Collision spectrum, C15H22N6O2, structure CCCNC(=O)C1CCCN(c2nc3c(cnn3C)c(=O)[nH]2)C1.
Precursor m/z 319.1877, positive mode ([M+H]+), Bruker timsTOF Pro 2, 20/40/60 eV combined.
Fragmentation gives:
(84.0808, 8) C5H10N+, (124.0512, 4), (149.0464, 54) C6H5N4O+, (167.0572, 3), (178.0732, 10) C7H8N5O+, (192.0883, 2) C8H10N5O+, (204.0892, 5) C9H10N5O+, (217.1097, 3) C11H13N4O+, (232.1200, 45) C11H14N5O+, (260.1159, 28) C12H14N5O2+, (301.1785, 4) C15H21N6O+, (319.1887, 100) C15H23N6O2+
